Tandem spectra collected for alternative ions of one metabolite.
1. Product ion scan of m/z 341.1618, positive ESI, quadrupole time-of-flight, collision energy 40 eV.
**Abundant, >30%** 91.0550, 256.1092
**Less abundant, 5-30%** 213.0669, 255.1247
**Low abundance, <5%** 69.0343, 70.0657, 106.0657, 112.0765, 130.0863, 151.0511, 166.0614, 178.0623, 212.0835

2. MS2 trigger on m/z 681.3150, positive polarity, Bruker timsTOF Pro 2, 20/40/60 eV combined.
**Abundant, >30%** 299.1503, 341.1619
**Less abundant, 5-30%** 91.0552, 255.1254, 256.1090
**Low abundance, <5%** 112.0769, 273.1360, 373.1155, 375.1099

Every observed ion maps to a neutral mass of 340.1545 from 341.1618 as [M+H]+, 340.1539 from 681.3150 as [2M+H]+.
- What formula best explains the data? C18H20N4O3
- For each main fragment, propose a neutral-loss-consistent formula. from the [2M+H]+ precursor, 341.1619 C18H21N4O3+; 299.1503 C16H19N4O2+; 256.1090 C14H14N3O2+; 255.1254 C14H15N4O+; 91.0552 C7H7+
- Structure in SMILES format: CC1CC(=O)NCCN1C(=O)c1ccc(=O)n(Cc2ccccc2)n1
- Compound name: 1-(1-benzyl-6-oxo-1,6-dihydropyridazine-3-carbonyl)-7-methyl-1,4-diazepan-5-one
